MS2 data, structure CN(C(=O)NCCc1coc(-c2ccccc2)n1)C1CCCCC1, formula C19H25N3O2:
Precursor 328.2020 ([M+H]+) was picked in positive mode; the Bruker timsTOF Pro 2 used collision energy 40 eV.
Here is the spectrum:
(215.082 1.00) [C12H11N2O2+]
(83.086 0.65) [C6H11+]
(117.070 0.51)
(144.082 0.37) [C10H10N+]
(172.076 0.32) [C11H10NO+]
(104.050 0.31) [C7H6N+]
(114.129 0.15) [C7H16N+]
(130.066 0.15) [C9H8N+]
(140.108 0.12) [C8H14NO+]
(105.034 0.12) [C7H5O+]
(103.055 0.10)
(115.054 0.05)
CCS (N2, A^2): 181.0
